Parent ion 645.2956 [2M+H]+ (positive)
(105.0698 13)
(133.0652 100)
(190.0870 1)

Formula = C18H18N4O2
Fragments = 133.0652 C9H9O+; 105.0698 C8H9+
Smiles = Cc1cccc(C)c1C(=O)NCC(=O)Nc1ccc2c[nH]nc2c1
Name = 2-[(2,6-dimethylphenyl)formamido]-N-(2H-indazol-6-yl)acetamide
Instrument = Bruker timsTOF Pro 2
Collision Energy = 60 eV
Ccs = 257.9
